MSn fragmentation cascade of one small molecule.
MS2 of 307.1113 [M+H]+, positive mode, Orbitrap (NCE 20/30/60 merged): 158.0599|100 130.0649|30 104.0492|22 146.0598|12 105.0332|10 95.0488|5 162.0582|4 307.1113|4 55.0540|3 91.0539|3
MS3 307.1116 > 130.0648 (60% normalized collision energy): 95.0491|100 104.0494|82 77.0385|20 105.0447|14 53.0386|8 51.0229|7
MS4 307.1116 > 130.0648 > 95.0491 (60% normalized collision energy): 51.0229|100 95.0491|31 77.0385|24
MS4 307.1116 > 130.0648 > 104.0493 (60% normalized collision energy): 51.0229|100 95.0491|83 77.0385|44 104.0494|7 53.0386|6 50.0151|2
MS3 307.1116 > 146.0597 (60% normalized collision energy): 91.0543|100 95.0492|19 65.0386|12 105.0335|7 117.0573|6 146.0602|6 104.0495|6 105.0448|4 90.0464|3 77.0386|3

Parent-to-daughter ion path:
C15H19N2O3S+ -(C6H11NO3S)-> C9H8N+ -(C2H2)-> C7H6N+
C15H19N2O3S+ -(C6H11NO2S)-> C9H8NO+
Formula: C15H18N2O3S
Smiles: CN(Cc1cnc(-c2ccccc2)o1)C1CCS(=O)(=O)C1
